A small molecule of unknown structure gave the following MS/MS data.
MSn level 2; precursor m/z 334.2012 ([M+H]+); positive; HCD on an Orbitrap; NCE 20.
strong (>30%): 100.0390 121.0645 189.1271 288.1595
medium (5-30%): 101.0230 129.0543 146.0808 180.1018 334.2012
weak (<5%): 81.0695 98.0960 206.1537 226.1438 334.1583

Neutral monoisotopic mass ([M+H]+): 334.2012 - 1.0073 = 333.1939 Da
Exam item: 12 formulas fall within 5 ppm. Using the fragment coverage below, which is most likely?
C19H27NO4 -0.3 ppm, 100%
C12H27N7O2S -2.3 ppm, 66%
C13H28N5O3P +2.8 ppm, 77%
C16H28FNO5 -3.7 ppm, 59%
C12H24FN7O3 +4.4 ppm, 100%
Parsimony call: C19H27NO4 (-0.3 ppm, RDBE 7) beats C12H24FN7O3, which covers the fragments equally but needs more heteroatom kinds.
Taking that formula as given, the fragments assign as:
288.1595 C17H22NO3+, loss of ethanol (C2H6O)
189.1271 C13H17O+, loss of C6H11NO3
129.0543 C6H9O3+, loss of C13H19NO
121.0645 C8H9O+, loss of C11H19NO3
100.0390 C4H6NO2+, loss of C15H22O2
Fragmentation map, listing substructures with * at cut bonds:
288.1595 *C(=O)CCC(=O)NCC1(c2ccc(OC)cc2)CCCC1
189.1271 *CC1(c2ccc(OC)cc2)CCCC1
129.0543 *C(=O)CCC(=O)OCC
100.0390 *NC(=O)CCC(*)=O
Correct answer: CCOC(=O)CCC(=O)NCC1(c2ccc(OC)cc2)CCCC1 with formula C19H27NO4
